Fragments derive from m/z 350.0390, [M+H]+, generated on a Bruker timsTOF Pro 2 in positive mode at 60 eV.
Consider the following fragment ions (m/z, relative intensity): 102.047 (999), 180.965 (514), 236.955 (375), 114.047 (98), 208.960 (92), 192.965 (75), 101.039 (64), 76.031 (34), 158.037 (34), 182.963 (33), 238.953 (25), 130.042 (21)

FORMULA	C16H16BrNO3
SMILES	C=CC1OCCC1NC(=O)c1oc2ccc(Br)cc2c1C
NAME	rac-5-bromo-N-[(2R,3S)-2-ethenyloxolan-3-yl]-3-methyl-1-benzofuran-2-carboxamide
